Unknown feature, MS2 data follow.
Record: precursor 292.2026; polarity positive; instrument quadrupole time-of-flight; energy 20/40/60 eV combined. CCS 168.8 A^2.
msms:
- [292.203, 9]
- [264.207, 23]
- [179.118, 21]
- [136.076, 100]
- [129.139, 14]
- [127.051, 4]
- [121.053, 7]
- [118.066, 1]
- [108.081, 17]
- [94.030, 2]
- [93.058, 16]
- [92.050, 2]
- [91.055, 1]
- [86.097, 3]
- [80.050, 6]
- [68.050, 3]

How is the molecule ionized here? [M+H]+
Write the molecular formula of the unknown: C16H25N3O2
Propose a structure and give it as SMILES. N1(C(=O)c2cc[nH]c2C(C)C)CCNC(=O)C1CC(C)C
